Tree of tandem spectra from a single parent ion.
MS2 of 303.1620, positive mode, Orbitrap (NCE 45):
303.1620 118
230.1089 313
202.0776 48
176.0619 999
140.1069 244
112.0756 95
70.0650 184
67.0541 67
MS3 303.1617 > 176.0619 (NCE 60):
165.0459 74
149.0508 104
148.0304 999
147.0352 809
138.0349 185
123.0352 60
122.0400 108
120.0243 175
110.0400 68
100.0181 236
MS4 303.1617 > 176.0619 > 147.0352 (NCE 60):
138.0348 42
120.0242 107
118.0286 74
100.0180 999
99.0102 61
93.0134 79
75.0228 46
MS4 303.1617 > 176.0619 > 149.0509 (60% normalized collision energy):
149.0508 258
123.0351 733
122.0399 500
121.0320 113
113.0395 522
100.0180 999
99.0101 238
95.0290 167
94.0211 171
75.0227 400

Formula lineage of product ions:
C16H20FN4O+ -(C7H13NO)-> C9H7FN3+ -(CH3N)-> C8H4FN2+
C16H20FN4O+ -(C7H13NO)-> C9H7FN3+ -(CHN)-> C8H6FN2+
- Precursor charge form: [M+H]+
- Empirical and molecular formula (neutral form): C16H19FN4O
- Name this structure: N-[1-(7-fluoroquinazolin-4-yl)piperidin-4-yl]-N-methylacetamide
- Enter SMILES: CC(=O)N(C)C1CCN(c2ncnc3cc(F)ccc23)CC1
